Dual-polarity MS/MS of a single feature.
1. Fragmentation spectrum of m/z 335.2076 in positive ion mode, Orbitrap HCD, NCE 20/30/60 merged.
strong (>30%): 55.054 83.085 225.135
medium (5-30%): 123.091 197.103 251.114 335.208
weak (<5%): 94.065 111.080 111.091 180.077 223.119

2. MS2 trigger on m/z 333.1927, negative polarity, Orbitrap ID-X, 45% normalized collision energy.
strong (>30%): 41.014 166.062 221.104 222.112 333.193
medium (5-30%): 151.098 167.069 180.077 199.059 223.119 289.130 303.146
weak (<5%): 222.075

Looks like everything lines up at 334.2003 from 335.2076 as [M+H]+, 334.2000 from 333.1927 as [M-H]- neutral.
- Which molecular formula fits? C17H26N4O3
- Major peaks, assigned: from the [M+H]+ precursor, 251.114 C11H15N4O3+; 225.135 C10H17N4O2+; 197.103 C8H13N4O2+; 83.085 C6H11+; 55.054 C4H7+
- Resolved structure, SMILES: C=CC(C)(CC)C(=O)N1CCC(c2nc(C(=O)OCC)n[nH]2)CC1
